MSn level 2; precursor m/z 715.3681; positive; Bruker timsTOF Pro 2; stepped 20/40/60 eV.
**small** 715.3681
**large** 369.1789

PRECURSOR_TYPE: [2M+Na]+. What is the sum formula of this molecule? C19H26N2O4. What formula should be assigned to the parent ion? C38H52N4NaO8+. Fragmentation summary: 369.1789 C19H26N2NaO4+. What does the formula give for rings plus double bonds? 8.
